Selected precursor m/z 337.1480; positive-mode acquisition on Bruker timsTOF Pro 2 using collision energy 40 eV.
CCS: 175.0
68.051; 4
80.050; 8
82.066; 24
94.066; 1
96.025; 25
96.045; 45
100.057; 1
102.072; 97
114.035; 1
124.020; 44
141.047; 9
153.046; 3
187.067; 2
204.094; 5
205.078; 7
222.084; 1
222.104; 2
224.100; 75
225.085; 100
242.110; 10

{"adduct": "[M+H]+", "candidate_formulas": "C15H25FO5S (+0.2 ppm), C8H20ClF3N8O (+1.9 ppm), C16H18F2N4O2 (+2.8 ppm), C13H24F4O3S (+7.4 ppm); 53 CHNOPSFCl formulas within 10 ppm", "formula": "C16H18F2N4O2", "smiles": "c1noc(C)c1CN1CC(F)CC1CNC(=O)c1ccc(F)cn1"}
